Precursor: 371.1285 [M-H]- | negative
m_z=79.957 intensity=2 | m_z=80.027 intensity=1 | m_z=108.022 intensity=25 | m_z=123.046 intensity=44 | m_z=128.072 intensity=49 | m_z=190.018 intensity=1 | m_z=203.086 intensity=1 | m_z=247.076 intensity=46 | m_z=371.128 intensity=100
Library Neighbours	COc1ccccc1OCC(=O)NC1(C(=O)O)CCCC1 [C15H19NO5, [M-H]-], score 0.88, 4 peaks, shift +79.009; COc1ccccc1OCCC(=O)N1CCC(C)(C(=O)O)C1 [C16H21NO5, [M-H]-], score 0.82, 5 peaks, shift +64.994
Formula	C16H24N2O6S
Precursor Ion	C16H23N2O6S-
Fragments	247.076 C9H15N2O4S-, 128.072 C6H10NO2-, 123.046 C7H7O2-, 108.022 C6H4O2-
Groups	carboxylic acid, methoxy, sulfonamide, benzene ring, piperidine
Smiles	COc1cccc(OC(C)CNS(=O)(=O)N2CCC(C(=O)O)CC2)c1
Name	1-{[2-(3-methoxyphenoxy)propyl]sulfamoyl}piperidine-4-carboxylic acid
Instrument	Bruker timsTOF Pro 2
Collision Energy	20/40/60 eV combined
Ccs	181.7
